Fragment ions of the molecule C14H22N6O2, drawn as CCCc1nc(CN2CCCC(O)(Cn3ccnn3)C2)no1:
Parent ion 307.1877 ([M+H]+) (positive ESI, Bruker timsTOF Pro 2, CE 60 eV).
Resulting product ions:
80.0498:26[C5H6N+] 82.0657:19[C5H8N+] 84.0812:29[C5H10N+] 94.0656:44[C6H8N+] 96.0812:100[C6H10N+] 98.0607:91[C5H8NO+] 108.0813:31[C7H10N+] 110.0968:89[C7H12N+] 112.0768:33[C6H10NO+] 126.0917:25[C7H12NO+] 135.0921:20[C8H11N2+] 151.0872:22[C8H11N2O+]
